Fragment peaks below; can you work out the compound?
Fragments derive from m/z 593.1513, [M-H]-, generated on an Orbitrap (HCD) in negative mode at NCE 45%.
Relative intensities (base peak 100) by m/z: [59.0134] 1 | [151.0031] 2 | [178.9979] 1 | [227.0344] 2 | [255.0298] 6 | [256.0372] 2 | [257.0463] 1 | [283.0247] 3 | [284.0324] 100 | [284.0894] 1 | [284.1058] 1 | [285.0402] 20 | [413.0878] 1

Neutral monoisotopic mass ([M-H]-): 593.1513 + 1.0073 = 594.1586 Da
Candidates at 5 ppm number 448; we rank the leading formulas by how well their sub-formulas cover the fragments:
C23H26F4N4O10 +0.1 ppm, 100%
C25H23F5N8O2S +0.2 ppm, 100%
C27H21F3N8O5 -0.2 ppm, 100%
C29H27FN4O7S +0.2 ppm, 100%
C27H30O15 +0.2 ppm, 97%
Result: C27H30O15 (+0.2 ppm, RDBE 13). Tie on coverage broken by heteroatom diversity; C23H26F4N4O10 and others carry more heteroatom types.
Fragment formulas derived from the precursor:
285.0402 C15H9O6-, loss of C12H20O9
284.0324 C15H8O6-, loss of C12H21O9
255.0298 C14H7O5-, loss of C13H22O10
What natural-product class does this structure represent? Shikimates and Phenylpropanoids / Flavonoids
Thus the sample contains Kaempferol-3-O-glucosyl(1-2)rhamnoside (C27H30O15), drawn as CC1OC(Oc2c(-c3ccc(O)cc3)oc3cc(O)cc(O)c3c2=O)C(OC2OC(CO)C(O)C(O)C2O)C(O)C1O.
